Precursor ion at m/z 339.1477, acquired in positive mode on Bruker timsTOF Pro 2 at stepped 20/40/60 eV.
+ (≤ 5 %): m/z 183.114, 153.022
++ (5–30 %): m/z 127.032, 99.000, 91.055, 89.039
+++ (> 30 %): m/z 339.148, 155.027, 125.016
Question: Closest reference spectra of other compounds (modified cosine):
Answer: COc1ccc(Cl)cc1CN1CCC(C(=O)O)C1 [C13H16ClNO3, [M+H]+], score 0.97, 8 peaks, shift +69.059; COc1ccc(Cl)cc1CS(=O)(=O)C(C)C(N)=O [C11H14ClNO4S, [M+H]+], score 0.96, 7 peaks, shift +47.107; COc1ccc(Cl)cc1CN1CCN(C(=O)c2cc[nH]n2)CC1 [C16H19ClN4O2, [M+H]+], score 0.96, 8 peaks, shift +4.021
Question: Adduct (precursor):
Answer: [M+H]+
Question: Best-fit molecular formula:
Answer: C17H23ClN2O3
Question: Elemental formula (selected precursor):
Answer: C17H24ClN2O3+
Question: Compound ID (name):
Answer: 1-[(5-chloro-2-methoxyphenyl)methyl]-4-(oxolane-2-carbonyl)piperazine
Question: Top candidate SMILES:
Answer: COc1ccc(Cl)cc1CN1CCN(C(=O)C2CCCO2)CC1
